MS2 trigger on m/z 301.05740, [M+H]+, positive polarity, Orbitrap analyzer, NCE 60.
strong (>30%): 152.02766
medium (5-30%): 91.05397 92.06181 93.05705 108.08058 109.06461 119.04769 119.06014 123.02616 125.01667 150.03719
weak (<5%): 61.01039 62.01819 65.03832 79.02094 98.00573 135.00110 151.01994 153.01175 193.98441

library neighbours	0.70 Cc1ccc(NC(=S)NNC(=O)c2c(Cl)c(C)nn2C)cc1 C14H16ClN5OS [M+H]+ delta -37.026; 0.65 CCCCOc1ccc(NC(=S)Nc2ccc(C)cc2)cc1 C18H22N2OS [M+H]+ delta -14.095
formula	C14H12N4S2
fragments	152.02766 C6H6N3S+, 150.03719 C8H8NS+, 108.08058 C7H10N+, 93.05705 C6H7N+, 91.05397 C7H7+
name	1-(2,1,3-benzothiadiazol-5-yl)-3-(4-methylphenyl)thiourea
smiles	Cc1ccc(NC(=S)Nc2ccc3nsnc3c2)cc1
